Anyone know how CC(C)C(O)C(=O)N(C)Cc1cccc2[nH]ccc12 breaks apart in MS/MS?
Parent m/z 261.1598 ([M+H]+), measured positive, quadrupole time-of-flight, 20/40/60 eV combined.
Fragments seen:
ProductMz  Relative
---------------------
77.0388    0.09
103.0544   0.10
130.0657   1.00
CCS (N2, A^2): 159.3
